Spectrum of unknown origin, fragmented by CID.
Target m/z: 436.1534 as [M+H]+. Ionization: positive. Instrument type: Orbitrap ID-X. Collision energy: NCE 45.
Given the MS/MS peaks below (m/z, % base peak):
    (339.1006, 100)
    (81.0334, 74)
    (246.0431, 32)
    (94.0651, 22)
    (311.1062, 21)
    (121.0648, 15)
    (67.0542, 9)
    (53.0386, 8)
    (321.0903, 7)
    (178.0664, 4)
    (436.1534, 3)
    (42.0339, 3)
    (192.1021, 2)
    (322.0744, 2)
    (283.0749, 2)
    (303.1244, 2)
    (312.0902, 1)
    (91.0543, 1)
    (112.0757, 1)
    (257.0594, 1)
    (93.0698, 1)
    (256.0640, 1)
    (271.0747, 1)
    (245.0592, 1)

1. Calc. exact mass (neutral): 435.1462
2. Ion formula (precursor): C23H23ClN5O2+
3. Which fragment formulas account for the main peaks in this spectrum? 339.1006 C18H16ClN4O+; 321.0903 C18H14ClN4+; 311.1062 C17H16ClN4+; 94.0651 C6H8N+; 81.0334 C5H5O+; 67.0542 C5H7+; 53.0386 C4H5+
4. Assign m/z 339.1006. C18H16ClN4O+
5. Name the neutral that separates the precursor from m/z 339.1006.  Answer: C5H7NO
6. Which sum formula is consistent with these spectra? C23H22ClN5O2
7. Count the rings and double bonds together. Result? 15
8. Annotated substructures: amide, aniline nitrogen, benzene ring, piperidine, furan, pyrazole, aryl chloride
9. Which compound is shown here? 1-[2-(2-CHLOROPHENYL)PYRAZOLO[1,5-A]PYRAZIN-4-YL]-N-[(FURAN-2-YL)METHYL]PIPERIDINE-3-CARBOXAMIDE
10. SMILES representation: O=C(NCc1ccco1)C1CCCN(c2nccn3nc(-c4ccccc4Cl)cc23)C1
